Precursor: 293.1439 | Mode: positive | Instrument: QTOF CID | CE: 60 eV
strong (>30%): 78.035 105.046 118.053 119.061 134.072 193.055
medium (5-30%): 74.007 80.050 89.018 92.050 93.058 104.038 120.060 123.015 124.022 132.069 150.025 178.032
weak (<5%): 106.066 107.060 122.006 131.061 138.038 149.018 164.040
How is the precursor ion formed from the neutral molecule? [M+H]+. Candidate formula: C14H20N4OS. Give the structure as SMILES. CCC(O)(CC)CSc1nnc(-c2ccccn2)n1C.
